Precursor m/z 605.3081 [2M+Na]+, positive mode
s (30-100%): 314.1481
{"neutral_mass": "291.1583", "formula": "C15H21N3O3", "fragments": "314.1481 C15H21N3NaO3+", "instrument": "Bruker timsTOF Pro 2", "collision_energy": "60 eV", "ccs": "241.0"}
